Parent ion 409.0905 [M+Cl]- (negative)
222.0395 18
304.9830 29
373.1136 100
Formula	C18H19FN4O2S
Fragments	373.1136 C18H18FN4O2S-; 222.0395 C11H9FNOS-
Smiles	CCc1nn(C)cc1NC(=O)Cn1c(-c2ccc(F)cc2)c(C)sc1=O
Instrument	Orbitrap ID-X, MSn scans merged into one pseudo-MS2
Collision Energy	merged NCE 15/20/40/60
